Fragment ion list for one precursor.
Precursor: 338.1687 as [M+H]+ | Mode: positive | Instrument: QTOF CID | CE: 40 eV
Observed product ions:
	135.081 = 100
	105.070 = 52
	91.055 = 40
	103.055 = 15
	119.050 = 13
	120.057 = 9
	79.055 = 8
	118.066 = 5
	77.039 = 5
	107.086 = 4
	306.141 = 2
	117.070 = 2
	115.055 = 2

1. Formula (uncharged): C17H21F2N3O2
2. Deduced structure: FC1(F)CCC(c2nnc(NCc3ccc(COC)cc3)o2)CC1
3. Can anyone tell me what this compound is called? 5-(4,4-difluorocyclohexyl)-N-{[4-(methoxymethyl)phenyl]methyl}-1,3,4-oxadiazol-2-amine
